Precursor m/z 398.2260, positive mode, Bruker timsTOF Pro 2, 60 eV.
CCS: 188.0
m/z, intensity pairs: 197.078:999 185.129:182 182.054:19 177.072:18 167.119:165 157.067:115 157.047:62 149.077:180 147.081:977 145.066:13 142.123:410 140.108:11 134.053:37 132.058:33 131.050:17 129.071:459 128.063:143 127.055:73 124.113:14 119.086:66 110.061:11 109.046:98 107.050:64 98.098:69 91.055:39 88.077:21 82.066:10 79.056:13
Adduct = [M+H]+
Fragments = 197.078 C11H11F2O+; 185.129 C9H17N2O2+; 142.123 C8H16NO+
Formula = C20H29F2N3O3
Smiles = O=C(NCC1CCN(CCO)CC1)NC1CCCc2cc(OC(F)F)ccc21
